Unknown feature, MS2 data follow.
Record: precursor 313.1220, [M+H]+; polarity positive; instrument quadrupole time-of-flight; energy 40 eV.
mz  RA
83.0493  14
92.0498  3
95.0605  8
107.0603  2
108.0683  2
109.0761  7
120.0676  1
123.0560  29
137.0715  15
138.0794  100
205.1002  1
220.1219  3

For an [M+H]+ ion, the uncharged species has mass 313.1220 - 1.0073 = 312.1147 Da.
Accurate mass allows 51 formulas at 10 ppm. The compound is C14H20N2O4S (+1.1 ppm, 6 rings plus double bonds).
Working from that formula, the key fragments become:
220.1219 C12H16N2O2+, loss of C2H5O2S
138.0794 C7H10N2O+, loss of C7H11O3S
137.0715 C7H9N2O+, loss of C7H12O3S
109.0761 C6H9N2+, loss of C8H12O4S
92.0498 C6H6N+, loss of C8H15NO4S
83.0493 C5H7O+, loss of C9H14N2O3S
Which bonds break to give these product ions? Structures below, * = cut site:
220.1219 *Nc1ccc(NC(=O)C2CC2C)cc1OC
138.0794 *Nc1ccc(N*)c(OC)c1
137.0715 *Nc1ccc(N*)c(OC)c1
83.0493 *C(=O)C1CC1C
Spectrum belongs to N-(4-ethanesulfonamido-3-methoxyphenyl)-2-methylcyclopropane-1-carboxamide (C14H20N2O4S); structure given as CCS(=O)(=O)Nc1ccc(NC(=O)C2CC2C)cc1OC.
